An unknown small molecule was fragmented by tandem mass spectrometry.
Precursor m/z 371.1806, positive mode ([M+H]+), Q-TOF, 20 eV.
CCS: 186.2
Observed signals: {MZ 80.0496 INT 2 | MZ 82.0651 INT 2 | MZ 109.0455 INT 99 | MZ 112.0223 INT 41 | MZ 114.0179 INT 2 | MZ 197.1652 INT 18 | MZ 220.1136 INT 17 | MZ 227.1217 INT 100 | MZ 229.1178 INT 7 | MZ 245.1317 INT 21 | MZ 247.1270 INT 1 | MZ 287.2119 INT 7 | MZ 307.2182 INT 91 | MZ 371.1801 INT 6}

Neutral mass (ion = [M+H]+): 371.1806 - 1.0073 = 370.1733 Da.
Entry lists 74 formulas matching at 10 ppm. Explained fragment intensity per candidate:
C15H28F2N2O4S -1.2 ppm, 96%
C18H27FN2O3S +1.8 ppm, 100%
C10H26N8O5S -3.7 ppm, 74%
C12H28FN6O2PS +4.6 ppm, 100%
C16H24F2N6S -4.9 ppm, 74%
Equal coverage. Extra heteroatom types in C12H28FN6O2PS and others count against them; C18H27FN2O3S stands (+1.8 ppm, RDBE 6).
Which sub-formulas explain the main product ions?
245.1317 C11H21N2O2S+, loss of C7H7FO
227.1217 C11H19N2OS+, loss of C7H9FO2
197.1652 C11H21N2O+, loss of C7H7FO2S
109.0455 C7H6F+, loss of C11H22N2O3S; fluorobenzyl
The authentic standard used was 1-[(4-fluorophenyl)methanesulfonyl]-N-(3-methylbutan-2-yl)piperidine-4-carboxamide, C18H27FN2O3S, SMILES CC(C)C(C)NC(=O)C1CCN(S(=O)(=O)Cc2ccc(F)cc2)CC1.
